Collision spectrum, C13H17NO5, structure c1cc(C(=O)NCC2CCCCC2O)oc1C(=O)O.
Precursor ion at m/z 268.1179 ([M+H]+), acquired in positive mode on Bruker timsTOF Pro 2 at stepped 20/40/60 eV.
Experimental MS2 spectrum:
mz: 67.0552 77.0397 93.0700 95.0136 95.0865 139.0032 156.0299 168.0303 250.1077
I: 34 22 58 157 514 999 444 463 475
label: [C5H7+] - [C7H9+] [C5H3O2+] [C7H11+] [C6H3O4+] [C6H6NO4+] [C7H6NO4+] [C13H16NO4+]
CCS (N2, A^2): 235.6
